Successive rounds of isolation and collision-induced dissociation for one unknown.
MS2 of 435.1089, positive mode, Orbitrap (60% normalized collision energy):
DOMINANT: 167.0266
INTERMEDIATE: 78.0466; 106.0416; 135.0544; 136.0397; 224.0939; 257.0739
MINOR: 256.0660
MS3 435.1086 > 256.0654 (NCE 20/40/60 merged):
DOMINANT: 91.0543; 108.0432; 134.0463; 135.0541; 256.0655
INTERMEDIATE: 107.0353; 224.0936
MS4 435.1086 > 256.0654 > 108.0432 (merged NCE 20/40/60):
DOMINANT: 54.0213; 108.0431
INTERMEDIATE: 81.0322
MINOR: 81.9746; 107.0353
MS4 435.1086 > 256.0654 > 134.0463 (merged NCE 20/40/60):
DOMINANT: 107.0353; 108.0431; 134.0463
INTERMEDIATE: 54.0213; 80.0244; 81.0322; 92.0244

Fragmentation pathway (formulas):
C17H19N6O6S+ -(C5H9NO6)-> C12H10N5S+ -(C7H6S)-> C5H4N5+
1. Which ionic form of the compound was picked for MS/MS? [M+H]+
2. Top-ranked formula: C17H18N6O6S
3. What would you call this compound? NBTGR
4. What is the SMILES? Nc1nc(SCc2ccc([N+](=O)[O-])cc2)c2ncn(C3OC(CO)C(O)C3O)c2n1
